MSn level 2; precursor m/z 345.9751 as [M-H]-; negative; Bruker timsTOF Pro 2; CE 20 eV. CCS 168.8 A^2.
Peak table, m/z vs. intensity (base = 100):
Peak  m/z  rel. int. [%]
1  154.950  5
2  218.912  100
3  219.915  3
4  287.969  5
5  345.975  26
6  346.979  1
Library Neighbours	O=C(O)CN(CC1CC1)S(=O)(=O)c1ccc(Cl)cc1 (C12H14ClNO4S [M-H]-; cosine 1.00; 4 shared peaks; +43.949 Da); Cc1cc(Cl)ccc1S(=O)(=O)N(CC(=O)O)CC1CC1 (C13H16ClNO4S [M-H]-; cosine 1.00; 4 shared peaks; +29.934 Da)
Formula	C12H14BrNO4S
Fragments	287.969 C10H11BrNO2S-; 218.912 C6H4BrO2S-; 154.950 C6H4Br-
Smiles	O=C(O)CN(CC1CC1)S(=O)(=O)c1ccc(Br)cc1
